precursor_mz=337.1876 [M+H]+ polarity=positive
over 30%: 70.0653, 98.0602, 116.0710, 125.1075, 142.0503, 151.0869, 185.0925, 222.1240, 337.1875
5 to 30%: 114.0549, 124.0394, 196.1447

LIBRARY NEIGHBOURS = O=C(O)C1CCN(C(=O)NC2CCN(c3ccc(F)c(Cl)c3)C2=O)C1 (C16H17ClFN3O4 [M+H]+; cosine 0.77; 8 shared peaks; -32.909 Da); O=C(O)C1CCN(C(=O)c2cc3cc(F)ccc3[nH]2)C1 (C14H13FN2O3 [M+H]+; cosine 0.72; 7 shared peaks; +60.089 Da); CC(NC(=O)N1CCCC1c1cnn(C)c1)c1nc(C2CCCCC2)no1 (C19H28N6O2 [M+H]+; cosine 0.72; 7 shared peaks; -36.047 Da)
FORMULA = C16H24N4O4
FRAGMENTS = 142.0503 C6H8NO3+, 125.1075 C7H13N2+, 116.0710 C5H10NO2+
DIAGNOSTIC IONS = 70.0653 = pyrrolinium (proline/pyrrolidine immonium)
NAME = 1-{[1-(3-cyclohexyl-1,2,4-oxadiazol-5-yl)ethyl]carbamoyl}pyrrolidine-3-carboxylic acid
SMILES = CC(NC(=O)N1CCC(C(=O)O)C1)c1nc(C2CCCCC2)no1
INSTRUMENT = Bruker timsTOF Pro 2
COLLISION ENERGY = 20/40/60 eV combined
CCS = 184.9
